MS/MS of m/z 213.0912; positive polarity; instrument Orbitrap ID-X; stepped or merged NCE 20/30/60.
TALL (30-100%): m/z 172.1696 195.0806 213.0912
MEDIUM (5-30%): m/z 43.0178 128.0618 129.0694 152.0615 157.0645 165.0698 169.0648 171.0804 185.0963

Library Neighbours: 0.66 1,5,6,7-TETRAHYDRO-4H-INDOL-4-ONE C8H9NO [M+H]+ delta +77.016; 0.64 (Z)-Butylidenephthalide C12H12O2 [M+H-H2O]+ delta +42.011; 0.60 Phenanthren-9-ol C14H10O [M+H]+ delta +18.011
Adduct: [M+H-2H2O]+
Formula: C14H16O4
Class: Organoheterocyclic compounds > Benzopyrans > 2-benzopyrans
Smiles: c1ccc(O)c2c1CC(CCCC(C)=O)OC2=O
Name: 3-(4-Oxopentyl)-8-hydroxy-3,4-dihydro-1H-2-benzopyran-1-one
Main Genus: Penicillium
